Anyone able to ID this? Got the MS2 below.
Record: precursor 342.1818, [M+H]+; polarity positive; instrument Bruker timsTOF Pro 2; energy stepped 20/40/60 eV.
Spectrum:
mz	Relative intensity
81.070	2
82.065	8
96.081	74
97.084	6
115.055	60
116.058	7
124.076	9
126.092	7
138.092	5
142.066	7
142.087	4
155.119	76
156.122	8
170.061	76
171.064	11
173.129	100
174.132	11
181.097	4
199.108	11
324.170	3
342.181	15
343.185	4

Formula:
C19H23N3O3
Which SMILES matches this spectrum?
CNC(=O)CC1(O)CCCN(C(=O)c2ccc(-c3ccccc3)[nH]2)C1
